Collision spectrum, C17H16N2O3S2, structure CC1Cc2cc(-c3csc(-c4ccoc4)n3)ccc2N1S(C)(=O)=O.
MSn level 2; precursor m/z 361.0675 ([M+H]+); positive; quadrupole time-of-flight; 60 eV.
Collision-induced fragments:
267.059 ... 100 [C15H11N2OS+]; 174.038 ... 89 [C10H8NS+]; 173.030 ... 66; 147.027 ... 57; 130.066 ... 57 [C9H8N+]; 239.065 ... 33 [C14H11N2S+]; 206.085 ... 25; 238.057 ... 21; 241.056 ... 19 [C14H11NOS+]; 212.053 ... 16 [C13H10NS+]; 240.054 ... 15
